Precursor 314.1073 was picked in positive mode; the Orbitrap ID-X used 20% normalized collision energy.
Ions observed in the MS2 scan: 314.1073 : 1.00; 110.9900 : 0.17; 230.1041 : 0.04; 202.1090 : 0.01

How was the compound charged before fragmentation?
[M+H]+
Possible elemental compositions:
C10H18F2N3O4P (-0.9 ppm), C15H15N5OS (+0.9 ppm), C12H16FN5O2S (-2.7 ppm), C13H17FN3O3P (+2.8 ppm); 22 CHNOPSFCl formulas within 5 ppm
Best-fit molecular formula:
C15H15N5OS
Interpreted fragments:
230.1041 C11H12N5O+; 110.9900 C5H3OS+
Which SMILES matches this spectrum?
O=C(c1cccs1)N1CCN(c2nnc3ccccn23)CC1
Name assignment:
1-(THIOPHENE-2-CARBONYL)-4-{[1,2,4]TRIAZOLO[4,3-A]PYRIDIN-3-YL}PIPERAZINE
